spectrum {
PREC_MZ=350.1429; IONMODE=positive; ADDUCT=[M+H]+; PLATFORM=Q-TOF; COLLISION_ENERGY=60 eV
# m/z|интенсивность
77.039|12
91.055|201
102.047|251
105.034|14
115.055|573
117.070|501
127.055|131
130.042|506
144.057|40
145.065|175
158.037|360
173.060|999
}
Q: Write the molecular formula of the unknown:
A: C18H23NO4S
Q: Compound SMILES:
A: c12ccccc1oc(CC)c2C(=O)N(C)C1CCCC1S(C)(=O)=O
